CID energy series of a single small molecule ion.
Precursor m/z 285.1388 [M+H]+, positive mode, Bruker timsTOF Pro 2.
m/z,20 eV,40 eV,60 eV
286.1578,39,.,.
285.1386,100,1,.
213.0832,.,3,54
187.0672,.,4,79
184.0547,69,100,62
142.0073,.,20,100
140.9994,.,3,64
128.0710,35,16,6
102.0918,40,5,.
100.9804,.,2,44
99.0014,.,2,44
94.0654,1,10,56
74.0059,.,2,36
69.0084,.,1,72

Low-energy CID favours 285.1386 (C12H21N4O2S+), whereas high-energy CID favours 142.0073 (C4H4N3OS+).
Question: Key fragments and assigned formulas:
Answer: 213.0832 C8H13N4OS+; 187.0672 C6H11N4OS+; 184.0547 C7H10N3OS+; 142.0073 C4H4N3OS+; 128.0710 C6H10NO2+; 102.0918 C5H12NO+; 99.0014 C3H3N2S+; 94.0654 C6H8N+
Question: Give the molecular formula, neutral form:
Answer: C12H20N4O2S
Question: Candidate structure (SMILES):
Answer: C1CC(N(C)C(=O)Nc2nnc(CC(C)C)s2)CO1
